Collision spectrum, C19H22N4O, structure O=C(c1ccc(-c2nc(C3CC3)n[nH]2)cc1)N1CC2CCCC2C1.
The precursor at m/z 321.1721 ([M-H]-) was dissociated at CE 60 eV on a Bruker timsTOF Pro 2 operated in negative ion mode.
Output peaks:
```
321.173/8
253.134/2
239.094/2
209.083/5
183.081/100
155.073/4
142.040/6
115.043/6
115.031/20
114.035/4
102.036/7
```
